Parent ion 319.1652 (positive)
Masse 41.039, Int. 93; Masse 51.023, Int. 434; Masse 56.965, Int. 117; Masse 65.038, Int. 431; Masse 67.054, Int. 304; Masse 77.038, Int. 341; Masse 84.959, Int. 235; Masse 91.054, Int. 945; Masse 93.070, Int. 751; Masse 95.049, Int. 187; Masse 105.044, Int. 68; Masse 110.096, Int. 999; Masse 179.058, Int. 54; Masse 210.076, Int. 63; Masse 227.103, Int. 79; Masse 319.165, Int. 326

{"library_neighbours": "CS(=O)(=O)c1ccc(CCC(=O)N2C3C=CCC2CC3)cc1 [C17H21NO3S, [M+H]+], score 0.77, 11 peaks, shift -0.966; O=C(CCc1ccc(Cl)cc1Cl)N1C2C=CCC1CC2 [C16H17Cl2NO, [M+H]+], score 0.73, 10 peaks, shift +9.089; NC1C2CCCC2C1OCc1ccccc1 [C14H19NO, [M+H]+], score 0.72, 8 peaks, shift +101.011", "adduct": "[M+H]+", "candidate_formulas": "C17H22N2O4 (-0.1 ppm), C10H22N8O2S (-2.3 ppm), C12H23ClN6O2 (+2.6 ppm), C12H25F3N2O2S (-3.0 ppm); 17 CHNOPSFCl formulas within 5 ppm", "formula": "C17H22N2O4", "fragments": "110.096 C7H12N+; 93.070 C7H9+; 91.054 C7H7+; 65.038 C5H5+; 51.023 C4H3+", "smiles": "COc1cc(NC(=O)N2C3C=CCC2CC3)cc(OC)c1OC", "instrument": "Orbitrap ID-X, MSn scans merged into one pseudo-MS2", "collision_energy": "merged NCE 20/30/40/60"}
